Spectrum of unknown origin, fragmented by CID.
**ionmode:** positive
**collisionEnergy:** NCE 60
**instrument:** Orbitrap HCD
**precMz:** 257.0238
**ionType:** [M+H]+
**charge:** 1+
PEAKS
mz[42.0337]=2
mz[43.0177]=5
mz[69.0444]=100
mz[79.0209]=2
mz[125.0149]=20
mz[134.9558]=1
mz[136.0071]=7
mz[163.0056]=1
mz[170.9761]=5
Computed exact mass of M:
256.0170
Any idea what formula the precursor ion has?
C11H11Cl2N2O+
Give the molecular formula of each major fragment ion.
170.9761 C8H5Cl2+, 136.0071 C8H5Cl+, 125.0149 C7H6Cl+, 69.0444 C3H5N2+, 43.0177 C2H3O+
What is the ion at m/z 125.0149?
C7H6Cl+
For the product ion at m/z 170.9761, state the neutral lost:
C3H6N2O
Which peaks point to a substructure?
125.0149 = chlorobenzyl
Suggest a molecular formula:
C11H10Cl2N2O
Unsaturation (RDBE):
7
Can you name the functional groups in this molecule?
alcohol; benzene ring; imidazole; aryl chloride
Give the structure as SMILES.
OC(Cn1ccnc1)c1ccc(Cl)cc1Cl
